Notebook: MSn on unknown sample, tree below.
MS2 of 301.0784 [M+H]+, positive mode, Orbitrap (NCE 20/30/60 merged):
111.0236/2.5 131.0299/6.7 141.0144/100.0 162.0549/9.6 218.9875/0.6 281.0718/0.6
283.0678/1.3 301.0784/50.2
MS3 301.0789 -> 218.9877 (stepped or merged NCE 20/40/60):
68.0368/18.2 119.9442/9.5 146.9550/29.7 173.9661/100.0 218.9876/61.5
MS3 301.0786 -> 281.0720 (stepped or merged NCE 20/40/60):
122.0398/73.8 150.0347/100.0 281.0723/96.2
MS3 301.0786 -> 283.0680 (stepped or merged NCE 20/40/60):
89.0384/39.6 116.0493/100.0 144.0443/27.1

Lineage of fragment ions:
C16H11F2N2O2+ -(FH)-> C16H10FN2O2+
C16H11F2N2O2+ -(H2O)-> C16H9F2N2O+
FORMULA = C16H10F2N2O2
SMILES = O=C(Nc1nc(-c2ccccc2)co1)c1ccc(F)cc1F
